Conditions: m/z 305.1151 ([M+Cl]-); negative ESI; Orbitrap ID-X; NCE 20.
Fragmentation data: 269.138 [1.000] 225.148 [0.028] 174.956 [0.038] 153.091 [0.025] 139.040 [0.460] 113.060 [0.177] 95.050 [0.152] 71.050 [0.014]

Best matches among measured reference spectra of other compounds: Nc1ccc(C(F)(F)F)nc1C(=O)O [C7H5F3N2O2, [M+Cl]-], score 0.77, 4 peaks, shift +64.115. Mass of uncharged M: 270.1467. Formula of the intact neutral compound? C14H22O5. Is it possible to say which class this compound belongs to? Organoheterocyclic compounds > Pyrans > Pyranones and derivatives. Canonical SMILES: Cc1c(O)cc(CC(O)C(C)C(O)C(C)C)oc1=O.
